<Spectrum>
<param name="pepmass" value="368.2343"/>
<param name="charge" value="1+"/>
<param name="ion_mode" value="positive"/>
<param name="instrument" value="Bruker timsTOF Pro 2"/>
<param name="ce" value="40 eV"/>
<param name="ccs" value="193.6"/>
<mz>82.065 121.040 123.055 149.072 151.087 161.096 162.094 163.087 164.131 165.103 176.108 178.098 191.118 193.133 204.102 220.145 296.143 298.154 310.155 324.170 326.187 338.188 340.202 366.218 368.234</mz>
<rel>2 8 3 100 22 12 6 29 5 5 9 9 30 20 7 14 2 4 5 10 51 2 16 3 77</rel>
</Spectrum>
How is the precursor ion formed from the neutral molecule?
[M+H]+
Neutral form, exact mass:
367.2260
Label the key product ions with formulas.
326.187 C19H24N3O2+, 191.118 C11H15N2O+, 149.072 C8H9N2O+
Which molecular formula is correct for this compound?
C22H29N3O2
What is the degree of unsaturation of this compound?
10
What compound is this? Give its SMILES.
CCCN(CC)c1ccc(C(=O)N2CCc3cccc(OC)c3CC2)cn1
